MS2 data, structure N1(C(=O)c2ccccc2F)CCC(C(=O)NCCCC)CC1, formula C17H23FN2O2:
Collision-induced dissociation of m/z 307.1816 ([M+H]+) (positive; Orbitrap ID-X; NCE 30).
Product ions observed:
{"mz": [123.0241,206.0978,74.0963,234.0930,124.1121,307.1822],
 "rel_int": [100,57,14,12,7,6]}
